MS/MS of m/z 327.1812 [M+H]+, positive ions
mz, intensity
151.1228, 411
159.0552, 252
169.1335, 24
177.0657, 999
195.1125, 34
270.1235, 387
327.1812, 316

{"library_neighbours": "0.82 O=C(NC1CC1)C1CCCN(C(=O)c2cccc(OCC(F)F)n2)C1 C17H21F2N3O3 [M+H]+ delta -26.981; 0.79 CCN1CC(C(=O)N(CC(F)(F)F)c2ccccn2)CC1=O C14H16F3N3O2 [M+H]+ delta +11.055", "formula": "C18H22N4O2", "smiles": "Cc1cc(C(=O)N2CCCC(C(=O)NC3CC3)C2)c2[nH]ncc2c1", "instrument": "Orbitrap ID-X", "collision_energy": "NCE 20%"}
